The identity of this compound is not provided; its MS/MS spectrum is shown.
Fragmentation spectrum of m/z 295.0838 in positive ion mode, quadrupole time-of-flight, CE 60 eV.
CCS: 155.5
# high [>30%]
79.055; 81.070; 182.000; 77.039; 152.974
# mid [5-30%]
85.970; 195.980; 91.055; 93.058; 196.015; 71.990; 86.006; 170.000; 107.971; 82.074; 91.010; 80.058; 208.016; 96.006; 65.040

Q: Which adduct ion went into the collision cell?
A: [M+H]+
Q: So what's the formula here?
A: C10H13F3N4OS
Q: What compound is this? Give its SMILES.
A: CC1CCC(C(N)=O)CN1c1nnc(C(F)(F)F)s1
Q: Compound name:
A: 6-methyl-1-[5-(trifluoromethyl)-1,3,4-thiadiazol-2-yl]piperidine-3-carboxamide
